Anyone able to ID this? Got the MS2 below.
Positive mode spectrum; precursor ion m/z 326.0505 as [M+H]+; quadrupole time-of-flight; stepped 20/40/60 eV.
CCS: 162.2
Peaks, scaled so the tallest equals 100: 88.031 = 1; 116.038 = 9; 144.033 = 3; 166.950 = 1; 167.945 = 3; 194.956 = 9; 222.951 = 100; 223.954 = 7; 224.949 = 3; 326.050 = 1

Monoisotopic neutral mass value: 325.0426. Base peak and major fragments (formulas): 222.951 C8H4BrN2O+; 194.956 C7H4BrN2+; 116.038 C7H4N2+. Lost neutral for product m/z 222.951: C5H13NO. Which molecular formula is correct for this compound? C13H16BrN3O2. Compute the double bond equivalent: 7. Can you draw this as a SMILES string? CC(C)C(O)CNC(=O)c1cnn2cccc(Br)c12.
